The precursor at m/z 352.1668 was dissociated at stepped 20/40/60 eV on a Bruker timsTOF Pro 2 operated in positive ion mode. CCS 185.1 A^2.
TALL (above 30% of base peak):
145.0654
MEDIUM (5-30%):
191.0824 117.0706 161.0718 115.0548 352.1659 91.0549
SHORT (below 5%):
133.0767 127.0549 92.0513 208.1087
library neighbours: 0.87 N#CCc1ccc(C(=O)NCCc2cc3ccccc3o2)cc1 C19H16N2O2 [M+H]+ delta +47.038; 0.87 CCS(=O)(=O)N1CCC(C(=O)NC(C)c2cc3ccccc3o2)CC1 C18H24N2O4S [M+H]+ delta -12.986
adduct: [M+H]+
formula: C20H21N3O3
smiles: CC(NC(=O)c1cccnc1N1CCOCC1)c1cc2ccccc2o1
